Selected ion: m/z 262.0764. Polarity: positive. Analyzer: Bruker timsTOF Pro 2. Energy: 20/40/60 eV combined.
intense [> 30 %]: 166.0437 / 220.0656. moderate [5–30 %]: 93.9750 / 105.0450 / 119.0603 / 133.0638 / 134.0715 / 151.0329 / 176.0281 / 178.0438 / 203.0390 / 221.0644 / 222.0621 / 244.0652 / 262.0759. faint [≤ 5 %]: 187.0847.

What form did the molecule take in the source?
[M+H]+
Calc. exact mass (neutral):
261.0684
Assign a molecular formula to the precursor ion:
C11H12N5OS+
Top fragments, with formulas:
220.0656 C9H10N5S+, 166.0437 C7H8N3S+, 134.0715 C7H8N3+
Composition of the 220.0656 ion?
C9H10N5S+
The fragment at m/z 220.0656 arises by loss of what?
C2H2O
What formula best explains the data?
C11H11N5OS
How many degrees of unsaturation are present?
9
Anyone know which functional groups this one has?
nitrile, thioether
SMILES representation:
n1oc(C)nc1CSc1nnc(C)c(C)c1C#N
